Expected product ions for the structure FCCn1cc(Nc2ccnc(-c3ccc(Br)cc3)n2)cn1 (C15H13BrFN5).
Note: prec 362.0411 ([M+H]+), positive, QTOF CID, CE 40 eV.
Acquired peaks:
strong (>30%): 181.0888 181.9602 362.0416
medium (5-30%): 135.0670 154.0777 161.0824 316.0202 342.0349
